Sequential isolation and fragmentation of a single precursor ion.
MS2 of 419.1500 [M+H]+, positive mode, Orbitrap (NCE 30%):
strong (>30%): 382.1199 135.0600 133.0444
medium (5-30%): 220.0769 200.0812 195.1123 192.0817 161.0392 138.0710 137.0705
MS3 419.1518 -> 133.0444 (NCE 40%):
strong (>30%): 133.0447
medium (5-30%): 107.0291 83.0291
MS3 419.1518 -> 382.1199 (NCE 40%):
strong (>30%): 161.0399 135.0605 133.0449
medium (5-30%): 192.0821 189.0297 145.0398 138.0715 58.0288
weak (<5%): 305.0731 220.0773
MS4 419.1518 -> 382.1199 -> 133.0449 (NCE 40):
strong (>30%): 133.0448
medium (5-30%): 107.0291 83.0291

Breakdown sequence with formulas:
C23H20FN4O3+ -(C14H14N4O3)-> C9H6F+
C23H20FN4O3+ -(FH4N)-> C23H16N3O3+
FORMULA	C23H19FN4O3
SMILES	C#CCNC(=O)c1cccc(-c2noc(C3CC(=O)N(C)C3c3ccc(F)cc3)n2)c1
